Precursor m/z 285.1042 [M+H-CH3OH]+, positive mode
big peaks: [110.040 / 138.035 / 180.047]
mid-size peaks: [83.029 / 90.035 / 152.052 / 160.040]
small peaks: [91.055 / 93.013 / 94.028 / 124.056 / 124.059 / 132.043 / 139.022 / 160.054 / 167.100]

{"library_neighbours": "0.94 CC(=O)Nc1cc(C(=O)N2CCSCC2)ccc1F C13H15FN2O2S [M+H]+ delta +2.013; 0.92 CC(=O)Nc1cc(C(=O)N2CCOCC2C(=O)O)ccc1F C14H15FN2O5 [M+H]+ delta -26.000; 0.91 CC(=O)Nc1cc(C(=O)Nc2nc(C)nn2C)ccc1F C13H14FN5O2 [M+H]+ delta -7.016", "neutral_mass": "316.1223", "candidate_formulas": "C17H17FN2O3 (+2.6 ppm), C11H18FN6O2P (+5.9 ppm), C14H18F6O (-9.6 ppm); 53 CHNOPSFCl formulas within 10 ppm", "formula": "C17H17FN2O3", "fragments": "180.047 C9H7FNO2+; 138.035 C7H5FNO+; 110.040 C6H5FN+", "smiles": "COCc1ccc(NC(=O)c2ccc(F)c(NC(C)=O)c2)cc1", "instrument": "Bruker timsTOF Pro 2", "collision_energy": "40 eV", "ccs": "163.0"}
